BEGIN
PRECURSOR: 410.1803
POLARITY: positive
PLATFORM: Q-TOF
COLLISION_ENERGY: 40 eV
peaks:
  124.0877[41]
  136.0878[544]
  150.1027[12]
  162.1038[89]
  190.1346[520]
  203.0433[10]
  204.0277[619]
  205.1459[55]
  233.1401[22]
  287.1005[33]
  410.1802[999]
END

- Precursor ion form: [M+H]+
- Which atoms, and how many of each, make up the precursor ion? C19H23F3N5O2+
- Annotate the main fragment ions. 287.1005 C13H14F3N2O2+; 204.0277 C8H5F3NO2+
- What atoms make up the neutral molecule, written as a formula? C19H22F3N5O2
- Can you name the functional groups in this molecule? amide; aniline nitrogen; pyridine; piperidine; pyrimidine; trifluoromethyl
- Annotated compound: N-[1-(6-ethylpyrimidin-4-yl)piperidin-4-yl]-2-(2,2,2-trifluoroethoxy)pyridine-3-carboxamide
- Structure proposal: CCc1cc(N2CCC(NC(=O)c3cccnc3OCC(F)(F)F)CC2)ncn1
